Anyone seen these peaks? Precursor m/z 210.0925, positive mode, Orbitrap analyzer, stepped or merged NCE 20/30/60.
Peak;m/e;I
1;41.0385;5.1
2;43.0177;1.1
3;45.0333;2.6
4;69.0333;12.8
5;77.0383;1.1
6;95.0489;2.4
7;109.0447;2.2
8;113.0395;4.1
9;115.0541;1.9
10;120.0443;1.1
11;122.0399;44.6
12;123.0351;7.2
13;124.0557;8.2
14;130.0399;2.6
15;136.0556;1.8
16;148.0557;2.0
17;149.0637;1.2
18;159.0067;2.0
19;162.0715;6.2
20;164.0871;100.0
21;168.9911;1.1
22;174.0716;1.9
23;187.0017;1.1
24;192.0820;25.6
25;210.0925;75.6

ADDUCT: [M+H]+
FORMULA: C11H12FNO2
FRAGMENTS: 192.0820 C11H11FNO+; 164.0871 C10H11FN+; 162.0715 C10H9FN+; 124.0557 C7H7FN+; 122.0399 C7H5FN+; 69.0333 C4H5O+; 41.0385 C3H5+
GROUPS: carboxylic acid, aniline nitrogen, benzene ring, pyrrolidine, aryl fluoride
SMILES: O=C(O)C1CCN(c2ccccc2F)C1
NAME: 1-(2-fluorophenyl)pyrrolidine-3-carboxylic acid
